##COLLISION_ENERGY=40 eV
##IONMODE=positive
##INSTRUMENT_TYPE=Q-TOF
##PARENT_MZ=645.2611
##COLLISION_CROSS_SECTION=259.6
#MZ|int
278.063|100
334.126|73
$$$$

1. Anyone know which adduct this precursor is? [2M+Na]+
2. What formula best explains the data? C16H22FNO2S
